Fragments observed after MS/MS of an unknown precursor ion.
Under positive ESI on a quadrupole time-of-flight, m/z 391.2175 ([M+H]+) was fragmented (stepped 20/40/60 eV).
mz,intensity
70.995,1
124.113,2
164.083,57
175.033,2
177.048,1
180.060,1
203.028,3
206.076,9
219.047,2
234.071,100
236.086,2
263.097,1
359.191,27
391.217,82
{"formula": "C20H30N4O2S", "smiles": "CCCC1(COC)CCCN1Cc1csc(-c2c(C)c(C)nn(C)c2=O)n1"}
